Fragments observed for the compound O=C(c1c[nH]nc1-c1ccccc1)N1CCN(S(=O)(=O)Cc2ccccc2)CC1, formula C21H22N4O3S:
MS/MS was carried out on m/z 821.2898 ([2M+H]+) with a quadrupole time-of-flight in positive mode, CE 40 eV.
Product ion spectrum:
{"ions": [[91.0541, 5], [171.0555, 74], [262.1011, 4], [411.1485, 100]]}
